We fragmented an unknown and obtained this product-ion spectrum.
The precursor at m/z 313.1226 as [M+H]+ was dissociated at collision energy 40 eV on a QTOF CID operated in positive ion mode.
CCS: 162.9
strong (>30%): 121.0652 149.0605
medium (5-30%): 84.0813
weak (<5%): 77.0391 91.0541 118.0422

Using [M+H]+, the arithmetic 313.1226 - 1.0073 gives 312.1153 Da for M.
Accurate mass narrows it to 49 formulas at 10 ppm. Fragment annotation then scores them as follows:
C15H16N6S -1.3 ppm, 100%
C14H20N2O4S +3.0 ppm, 100%
C17H17ClN4 +3.7 ppm, 100%
Same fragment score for C14H20N2O4S and C15H16N6S; reported formula C14H20N2O4S (error +3.0 ppm, RDBE 6).
Formulas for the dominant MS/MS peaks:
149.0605 C9H9O2+, loss of C5H12N2O2S
121.0652 C8H9O+, loss of C6H12N2O3S
118.0422 C8H6O+, loss of C6H15N2O3S
91.0541 C7H7+, loss of C7H14N2O4S; benzyl/tropylium
84.0813 C5H10N+, loss of C9H11NO4S; tetrahydropyridinium (piperidine type)
Substructure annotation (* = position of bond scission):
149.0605 *Cc1ccc(C(=O)OC)cc1
121.0652 *Cc1ccc(C(*)=O)cc1
118.0422 *Cc1ccc(C(*)=O)cc1
91.0541 *Cc1ccc(*)cc1
Solution: methyl 4-{[(piperidine-1-sulfonyl)amino]methyl}benzoate (C14H20N2O4S), SMILES COC(=O)c1ccc(CNS(=O)(=O)N2CCCCC2)cc1.
